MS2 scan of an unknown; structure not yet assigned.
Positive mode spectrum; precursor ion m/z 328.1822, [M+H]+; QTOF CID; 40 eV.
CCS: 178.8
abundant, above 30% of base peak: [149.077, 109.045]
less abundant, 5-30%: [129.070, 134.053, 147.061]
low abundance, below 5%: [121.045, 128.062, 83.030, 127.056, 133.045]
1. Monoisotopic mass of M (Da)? 327.1747
2. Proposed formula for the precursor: C19H23FN3O+
3. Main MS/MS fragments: 149.077 C10H10F+; 147.061 C10H8F+; 134.053 C9H7F+; 129.070 C10H9+; 109.045 C7H6F+
4. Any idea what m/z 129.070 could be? C10H9+
5. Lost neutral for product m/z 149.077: C9H13N3O
6. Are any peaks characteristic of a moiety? 109.045 = fluorobenzyl
7. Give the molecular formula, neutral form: C19H22FN3O
8. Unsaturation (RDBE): 10
9. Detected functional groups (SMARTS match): amide; tertiary amine; benzene ring; pyridine; aryl fluoride
10. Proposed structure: CN(CC(=O)NCc1cccnc1)C(c1ccc(F)cc1)C1CC1
